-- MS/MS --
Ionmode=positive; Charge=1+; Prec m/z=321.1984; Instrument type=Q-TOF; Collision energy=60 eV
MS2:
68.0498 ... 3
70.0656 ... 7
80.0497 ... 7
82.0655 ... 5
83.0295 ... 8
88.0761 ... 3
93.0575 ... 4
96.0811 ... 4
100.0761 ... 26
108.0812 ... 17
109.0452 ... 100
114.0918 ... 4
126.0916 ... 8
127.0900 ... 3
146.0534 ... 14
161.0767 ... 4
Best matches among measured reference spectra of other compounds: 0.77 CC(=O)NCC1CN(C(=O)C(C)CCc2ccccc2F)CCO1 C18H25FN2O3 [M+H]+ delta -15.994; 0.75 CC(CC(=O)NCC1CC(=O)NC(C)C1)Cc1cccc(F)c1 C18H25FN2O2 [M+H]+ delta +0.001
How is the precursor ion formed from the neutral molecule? [M+H]+
So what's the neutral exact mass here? 320.1900
Which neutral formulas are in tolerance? C20H29ClO (+1.3 ppm), C19H29O2P (+1.9 ppm), C18H25FN2O2 (+3.5 ppm), C13H25F5N2O (+7.6 ppm); 21 CHNOPSFCl formulas within 10 ppm
Best-fit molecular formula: C18H25FN2O2
Molecular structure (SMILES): C1(O)CCN(C2CN(C(=O)CC(C)Cc3cccc(F)c3)C2)C1
Compound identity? 4-(3-fluorophenyl)-1-{3-[(3R)-3-hydroxypyrrolidin-1-yl]azetidin-1-yl}-3-methylbutan-1-one
